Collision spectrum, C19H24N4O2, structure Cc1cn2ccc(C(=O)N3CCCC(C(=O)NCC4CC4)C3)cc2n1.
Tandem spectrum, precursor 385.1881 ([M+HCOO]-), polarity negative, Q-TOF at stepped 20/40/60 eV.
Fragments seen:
+++ (> 30 %):
131.0611,339.1831
++ (5–30 %):
242.1286
+ (≤ 5 %):
269.1191
Collision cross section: 196.2
